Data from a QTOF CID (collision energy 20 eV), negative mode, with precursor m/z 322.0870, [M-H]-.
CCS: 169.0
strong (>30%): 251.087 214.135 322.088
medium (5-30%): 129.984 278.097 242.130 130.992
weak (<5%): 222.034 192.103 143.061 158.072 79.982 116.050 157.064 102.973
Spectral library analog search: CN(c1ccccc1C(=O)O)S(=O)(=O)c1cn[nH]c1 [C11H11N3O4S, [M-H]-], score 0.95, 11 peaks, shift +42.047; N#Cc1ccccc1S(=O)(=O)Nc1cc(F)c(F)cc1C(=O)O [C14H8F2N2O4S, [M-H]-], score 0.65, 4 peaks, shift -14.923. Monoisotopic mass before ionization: 323.0940. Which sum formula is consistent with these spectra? C14H17N3O4S. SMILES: CCCCN(c1ccccc1C(=O)O)S(=O)(=O)c1cn[nH]c1. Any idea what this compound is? 2-(N-butyl-1H-pyrazole-4-sulfonamido)benzoic acid.
